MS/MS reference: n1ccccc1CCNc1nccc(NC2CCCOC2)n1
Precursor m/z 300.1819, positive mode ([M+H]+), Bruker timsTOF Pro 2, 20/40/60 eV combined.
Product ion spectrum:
W [0-5%]: m/z 123.0675, 94.0411
M [5-30%]: m/z 207.1252, 111.0676, 78.0351
S [30-100%]: m/z 300.1825, 195.1251, 106.0661
Ion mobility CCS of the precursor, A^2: 175.0
